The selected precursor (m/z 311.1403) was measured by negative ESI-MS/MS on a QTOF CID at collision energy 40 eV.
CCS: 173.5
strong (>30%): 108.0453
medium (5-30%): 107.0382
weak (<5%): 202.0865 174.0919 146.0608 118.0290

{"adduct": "[M-H]-", "formula": "C18H20N2O3", "fragments": "108.0453 C6H6NO-; 107.0382 C6H5NO-", "rdbe": "10", "smiles": "CC(NC(=O)CCC(=O)Nc1ccccc1O)c1ccccc1"}
